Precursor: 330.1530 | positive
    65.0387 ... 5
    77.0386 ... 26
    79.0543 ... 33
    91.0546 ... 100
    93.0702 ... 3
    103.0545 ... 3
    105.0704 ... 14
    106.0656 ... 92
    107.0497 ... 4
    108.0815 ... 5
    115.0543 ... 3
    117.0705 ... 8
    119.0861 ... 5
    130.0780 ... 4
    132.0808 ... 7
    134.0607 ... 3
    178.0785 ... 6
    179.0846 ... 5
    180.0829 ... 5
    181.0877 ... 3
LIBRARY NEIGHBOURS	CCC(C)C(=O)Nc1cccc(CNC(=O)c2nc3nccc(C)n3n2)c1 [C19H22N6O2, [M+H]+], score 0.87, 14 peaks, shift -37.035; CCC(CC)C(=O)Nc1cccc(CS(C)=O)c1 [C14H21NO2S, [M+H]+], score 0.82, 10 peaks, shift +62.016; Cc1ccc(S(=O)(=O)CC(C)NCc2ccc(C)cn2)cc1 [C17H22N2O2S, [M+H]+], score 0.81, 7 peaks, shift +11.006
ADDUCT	[M+H]+
NEUTRAL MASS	329.1449
CANDIDATE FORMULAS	C9H24N5O6P (-2.1 ppm), C19H23NO2S (+2.4 ppm), C16H22ClF2N3 (-4.0 ppm); 44 CHNOPSFCl formulas within 10 ppm
FORMULA	C19H23NO2S
RDBE	9
SMILES	CCC(C)C(=O)Nc1cccc(CS(=O)Cc2ccccc2)c1
NAME	2-methyl-N-[3-(phenylmethanesulfinylmethyl)phenyl]butanamide
INSTRUMENT	Bruker timsTOF Pro 2
COLLISION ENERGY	60 eV
CCS	178.9
